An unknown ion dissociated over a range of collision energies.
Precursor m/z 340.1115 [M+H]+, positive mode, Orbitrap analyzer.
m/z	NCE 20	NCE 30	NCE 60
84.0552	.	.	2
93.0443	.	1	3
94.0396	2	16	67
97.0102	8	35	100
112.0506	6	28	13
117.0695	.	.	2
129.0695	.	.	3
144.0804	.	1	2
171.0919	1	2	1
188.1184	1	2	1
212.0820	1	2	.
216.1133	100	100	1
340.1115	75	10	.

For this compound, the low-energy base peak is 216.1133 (C12H14N3O+) and the high-energy base peak is 97.0102 (C5H5S+).
Formula	C18H17N3O2S
Smiles	O=C(Cc1ccsc1)N1CC(c2ccccc2)C(c2ncon2)C1
